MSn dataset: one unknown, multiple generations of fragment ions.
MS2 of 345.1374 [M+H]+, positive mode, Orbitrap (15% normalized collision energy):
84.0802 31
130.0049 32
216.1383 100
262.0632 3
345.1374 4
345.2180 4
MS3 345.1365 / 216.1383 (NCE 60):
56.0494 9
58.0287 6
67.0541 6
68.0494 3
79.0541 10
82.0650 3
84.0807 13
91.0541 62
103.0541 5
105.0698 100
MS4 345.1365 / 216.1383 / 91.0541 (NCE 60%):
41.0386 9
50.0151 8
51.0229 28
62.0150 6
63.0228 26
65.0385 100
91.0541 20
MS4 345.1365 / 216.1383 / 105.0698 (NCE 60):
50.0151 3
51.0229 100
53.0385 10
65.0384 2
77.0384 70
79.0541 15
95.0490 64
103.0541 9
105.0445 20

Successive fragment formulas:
C19H22ClN2O2+, minus C5H4ClNO gives C14H18NO+, minus C7H11NO gives C7H7+
C19H22ClN2O2+, minus C5H4ClNO gives C14H18NO+, minus C6H9NO gives C8H9+
Question: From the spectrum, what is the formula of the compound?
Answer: C19H21ClN2O2
Question: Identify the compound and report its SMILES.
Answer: C1(Oc2ccncc2Cl)CCN(C(=O)CCc2ccccc2)CC1
